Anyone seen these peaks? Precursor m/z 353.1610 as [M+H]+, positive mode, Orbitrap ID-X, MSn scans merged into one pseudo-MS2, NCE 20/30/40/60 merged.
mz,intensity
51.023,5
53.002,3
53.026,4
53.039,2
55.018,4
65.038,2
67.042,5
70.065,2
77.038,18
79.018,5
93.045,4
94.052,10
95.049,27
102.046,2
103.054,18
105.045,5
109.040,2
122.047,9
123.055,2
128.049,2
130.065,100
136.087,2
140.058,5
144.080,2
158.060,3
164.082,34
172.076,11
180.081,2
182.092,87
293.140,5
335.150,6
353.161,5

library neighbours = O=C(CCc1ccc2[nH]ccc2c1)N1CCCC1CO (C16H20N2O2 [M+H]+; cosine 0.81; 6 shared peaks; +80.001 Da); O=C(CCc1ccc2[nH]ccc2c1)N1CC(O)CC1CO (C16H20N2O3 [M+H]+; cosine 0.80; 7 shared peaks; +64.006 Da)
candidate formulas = C19H20N4O3 (+0.5 ppm), C13H25ClF4N2O2 (-1.0 ppm), C15H25FO8 (+1.1 ppm), C12H20N10OS (-1.4 ppm), C18H25ClN2O3 (-4.7 ppm); 30 CHNOPSFCl formulas within 5 ppm
formula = C19H20N4O3
fragments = 182.092 C8H12N3O2+, 172.076 C11H10NO+, 164.082 C8H10N3O+, 130.065 C9H8N+, 122.047 C6H6N2O+, 95.049 C6H7O+, 94.052 C5H6N2+, 77.038 C6H5+
smiles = CC1Cn2nc(C(=O)O)cc2CN1C(=O)CCc1c[nH]c2ccccc12
